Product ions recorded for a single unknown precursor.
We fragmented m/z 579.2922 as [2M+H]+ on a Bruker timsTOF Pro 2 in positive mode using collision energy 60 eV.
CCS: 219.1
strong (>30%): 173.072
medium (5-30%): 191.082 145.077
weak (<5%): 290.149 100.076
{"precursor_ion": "C30H39N6O6+", "fragments": "191.082 C10H11N2O2+; 173.072 C10H9N2O+; 145.077 C9H9N2+", "formula": "C15H19N3O3", "rdbe": "8", "groups": "ester; amide; benzene ring; imidazole", "smiles": "Cc1nc2cc(C(=O)OCCC(=O)N(C)C)ccc2n1C"}
